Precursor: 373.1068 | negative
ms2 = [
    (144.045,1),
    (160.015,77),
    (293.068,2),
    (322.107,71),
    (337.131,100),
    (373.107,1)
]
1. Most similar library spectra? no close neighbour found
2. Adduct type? [M+Cl]-
3. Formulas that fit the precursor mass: C18H18N4O3 (-1.5 ppm), C11H23F4N2O3P (-2.5 ppm), C17H23ClN2O3 (-6.9 ppm), C8H21F3N6O3S (+7.7 ppm), C9H23N8O2PS (-8.4 ppm); 56 CHNOPSFCl formulas within 10 ppm
4. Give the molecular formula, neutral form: C18H18N4O3
5. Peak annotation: 337.131 C18H17N4O3-, 322.107 C17H14N4O3-, 160.015 C7H2N3O2-
6. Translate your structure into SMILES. CCCNC(=O)c1cccc(C(=O)Nc2cnc3onc(C)c3c2)c1
7. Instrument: Bruker timsTOF Pro 2
8. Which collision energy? stepped 20/40/60 eV
9. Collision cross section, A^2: 258.0
